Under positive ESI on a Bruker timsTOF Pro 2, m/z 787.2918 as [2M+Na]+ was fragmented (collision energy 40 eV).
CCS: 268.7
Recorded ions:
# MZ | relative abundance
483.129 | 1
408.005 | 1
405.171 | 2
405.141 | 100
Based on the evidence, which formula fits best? C19H21F3N2O3.
